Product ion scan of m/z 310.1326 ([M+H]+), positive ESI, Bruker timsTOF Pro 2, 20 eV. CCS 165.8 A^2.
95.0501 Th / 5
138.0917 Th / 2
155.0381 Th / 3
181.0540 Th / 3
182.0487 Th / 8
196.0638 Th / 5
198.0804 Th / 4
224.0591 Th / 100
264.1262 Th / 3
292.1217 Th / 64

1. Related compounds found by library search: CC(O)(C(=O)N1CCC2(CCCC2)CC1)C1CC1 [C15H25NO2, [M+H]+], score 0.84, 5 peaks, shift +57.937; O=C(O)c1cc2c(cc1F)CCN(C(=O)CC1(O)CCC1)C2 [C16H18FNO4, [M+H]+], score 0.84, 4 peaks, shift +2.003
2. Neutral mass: 309.1244
3. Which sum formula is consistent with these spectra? C15H20ClN3O2
4. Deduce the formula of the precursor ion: C15H21ClN3O2+
5. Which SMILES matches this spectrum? CC(O)(C(=O)N1CCN(c2ncccc2Cl)CC1)C1CC1
